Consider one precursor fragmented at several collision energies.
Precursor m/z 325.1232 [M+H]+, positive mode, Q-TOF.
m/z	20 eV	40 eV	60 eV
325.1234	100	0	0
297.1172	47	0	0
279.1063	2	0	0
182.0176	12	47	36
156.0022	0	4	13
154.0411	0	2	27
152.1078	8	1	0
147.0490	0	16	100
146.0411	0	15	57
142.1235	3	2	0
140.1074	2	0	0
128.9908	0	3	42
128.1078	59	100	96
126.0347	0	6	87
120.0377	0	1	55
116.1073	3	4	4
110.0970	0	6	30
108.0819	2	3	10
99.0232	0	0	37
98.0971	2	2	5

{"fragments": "128.9908 C6H3ClF+; 128.1078 C7H14NO+; 110.0970 C7H12N+", "formula": "C15H18ClFN4O", "smiles": "OCC1CCN(Cc2cn(-c3ccc(F)c(Cl)c3)nn2)CC1"}
